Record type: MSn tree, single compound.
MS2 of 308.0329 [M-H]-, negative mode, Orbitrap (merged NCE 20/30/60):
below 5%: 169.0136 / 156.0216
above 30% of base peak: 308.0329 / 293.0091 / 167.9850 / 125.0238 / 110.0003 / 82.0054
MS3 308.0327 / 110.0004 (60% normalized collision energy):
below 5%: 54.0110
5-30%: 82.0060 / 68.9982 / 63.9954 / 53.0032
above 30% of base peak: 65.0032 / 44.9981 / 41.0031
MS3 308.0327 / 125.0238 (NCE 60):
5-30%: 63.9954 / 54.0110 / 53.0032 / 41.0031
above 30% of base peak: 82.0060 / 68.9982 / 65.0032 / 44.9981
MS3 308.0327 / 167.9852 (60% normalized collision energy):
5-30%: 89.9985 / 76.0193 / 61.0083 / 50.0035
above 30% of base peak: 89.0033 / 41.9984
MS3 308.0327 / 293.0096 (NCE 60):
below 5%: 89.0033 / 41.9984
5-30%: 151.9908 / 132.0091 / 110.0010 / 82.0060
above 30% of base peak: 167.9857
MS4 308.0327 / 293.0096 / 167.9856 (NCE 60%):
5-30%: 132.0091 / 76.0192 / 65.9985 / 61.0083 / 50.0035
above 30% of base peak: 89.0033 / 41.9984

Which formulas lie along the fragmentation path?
C14H11ClNO5-, minus C9H9ClNO2 gives C5H2O3-
C14H11ClNO5-, minus C8H6ClNO2 gives C6H5O3-
C14H11ClNO5-, minus C7H8O3 gives C7H3ClNO2-
C14H11ClNO5-, minus CH3 gives C13H8ClNO5-, minus C6H5O3 gives C7H3ClNO2-
{"formula": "C14H12ClNO5", "name": "N-(3-chloro-4-methoxyphenyl)-5-methoxy-4-oxo-4H-pyran-2-carboxamide", "smiles": "COc1ccc(NC(=O)c2cc(=O)c(OC)co2)cc1Cl"}
